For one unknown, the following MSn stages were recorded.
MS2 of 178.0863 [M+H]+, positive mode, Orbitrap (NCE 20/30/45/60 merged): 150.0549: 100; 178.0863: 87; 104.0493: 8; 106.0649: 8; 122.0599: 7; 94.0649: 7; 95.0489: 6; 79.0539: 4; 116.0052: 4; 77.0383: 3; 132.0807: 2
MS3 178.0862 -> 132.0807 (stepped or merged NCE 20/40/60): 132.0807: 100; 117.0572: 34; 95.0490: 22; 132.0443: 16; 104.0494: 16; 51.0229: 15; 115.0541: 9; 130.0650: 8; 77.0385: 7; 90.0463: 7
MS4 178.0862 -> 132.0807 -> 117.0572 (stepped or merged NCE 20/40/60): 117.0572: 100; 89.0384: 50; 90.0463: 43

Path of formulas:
C10H12NO2+ -(CH2O2)-> C9H10N+ -(CH3)-> C8H7N+
Which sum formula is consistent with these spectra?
C10H11NO2
Putative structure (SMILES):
c12cc(C(=O)O)ccc1NCCC2
